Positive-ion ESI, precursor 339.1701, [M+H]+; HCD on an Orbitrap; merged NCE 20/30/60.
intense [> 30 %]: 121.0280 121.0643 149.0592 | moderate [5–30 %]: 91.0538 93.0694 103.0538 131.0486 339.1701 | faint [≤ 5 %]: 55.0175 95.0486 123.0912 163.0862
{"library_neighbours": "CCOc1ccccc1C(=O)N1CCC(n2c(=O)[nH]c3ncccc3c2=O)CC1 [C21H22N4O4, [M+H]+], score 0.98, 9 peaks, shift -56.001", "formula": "C20H22N2O3", "fragments": "149.0592 C9H9O2+, 131.0486 C9H7O+, 121.0643 C8H9O+, 121.0280 C7H5O2+, 93.0694 C7H9+", "name": "N-{3-[(cyclopropylcarbonyl)amino]-2-methylphenyl}-2-ethoxybenzamide", "smiles": "CCOc1ccccc1C(=O)Nc1cccc(NC(=O)C2CC2)c1C"}
